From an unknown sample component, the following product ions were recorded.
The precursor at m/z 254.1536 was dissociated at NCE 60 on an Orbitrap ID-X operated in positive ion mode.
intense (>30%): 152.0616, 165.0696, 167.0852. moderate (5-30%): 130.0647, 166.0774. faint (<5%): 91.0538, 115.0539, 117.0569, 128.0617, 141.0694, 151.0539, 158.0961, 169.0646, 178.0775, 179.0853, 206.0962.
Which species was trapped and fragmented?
[M+H]+
What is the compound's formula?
C17H19NO
Compound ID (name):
(2s,3r)-1-(diphenylmethyl)-2-methylazetidin-3-ol
Please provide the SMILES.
CC1C(O)CN1C(c1ccccc1)c1ccccc1
